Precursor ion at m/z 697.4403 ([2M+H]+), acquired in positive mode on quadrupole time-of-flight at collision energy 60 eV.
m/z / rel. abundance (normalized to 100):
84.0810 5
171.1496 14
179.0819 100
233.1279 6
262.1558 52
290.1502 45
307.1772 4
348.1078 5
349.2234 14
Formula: C18H28N4O3
Groups: amide, lactam, piperazine, pyrazole
Smiles: CC1Cc2c(C(=O)N3CC(=O)N(C(C)C)C(C)(C)C3)n[nH]c2C(C)O1
